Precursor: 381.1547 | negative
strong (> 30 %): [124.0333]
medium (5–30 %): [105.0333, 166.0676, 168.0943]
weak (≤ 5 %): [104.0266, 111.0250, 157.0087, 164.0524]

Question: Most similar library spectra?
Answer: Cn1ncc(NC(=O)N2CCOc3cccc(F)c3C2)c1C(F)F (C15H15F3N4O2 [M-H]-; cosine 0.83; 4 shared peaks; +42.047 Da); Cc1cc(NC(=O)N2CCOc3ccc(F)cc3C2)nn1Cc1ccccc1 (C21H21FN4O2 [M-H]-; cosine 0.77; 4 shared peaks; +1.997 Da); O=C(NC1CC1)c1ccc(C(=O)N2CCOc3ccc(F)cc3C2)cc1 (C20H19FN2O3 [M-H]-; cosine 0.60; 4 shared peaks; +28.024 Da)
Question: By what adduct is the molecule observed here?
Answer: [M-H]-
Question: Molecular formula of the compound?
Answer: C18H21F3N4O2
Question: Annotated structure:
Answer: CC(C)Cn1cc(NC(=O)N2CCOc3cc(F)ccc3C2)c(C(F)F)n1
Question: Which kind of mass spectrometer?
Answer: Bruker timsTOF Pro 2
Question: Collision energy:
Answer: 60 eV
Question: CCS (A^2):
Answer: 191.7
